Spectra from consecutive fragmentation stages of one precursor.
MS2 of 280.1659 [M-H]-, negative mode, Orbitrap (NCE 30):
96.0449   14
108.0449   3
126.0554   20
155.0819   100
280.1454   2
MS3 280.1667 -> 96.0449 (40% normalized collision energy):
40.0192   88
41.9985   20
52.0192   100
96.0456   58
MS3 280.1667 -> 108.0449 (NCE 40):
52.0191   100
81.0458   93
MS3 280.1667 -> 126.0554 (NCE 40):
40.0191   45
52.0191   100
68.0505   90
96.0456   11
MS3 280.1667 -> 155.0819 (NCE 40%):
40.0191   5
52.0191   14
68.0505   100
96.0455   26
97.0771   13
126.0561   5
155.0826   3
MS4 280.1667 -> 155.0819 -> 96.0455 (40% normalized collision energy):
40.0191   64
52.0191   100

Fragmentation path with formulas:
C14H22N3O3- -(C9H16N2O2)-> C5H6NO-
C14H22N3O3- -(C8H16N2O2)-> C6H6NO-
C14H22N3O3- -(C8H14N2O)-> C6H8NO2-
C14H22N3O3- -(C7H11NO)-> C7H11N2O2- -(C2H5NO)-> C5H6NO-
FORMULA: C14H23N3O3
SMILES: O=C1COC2(CCN(C(=O)NC3CCCCC3)CC2)N1
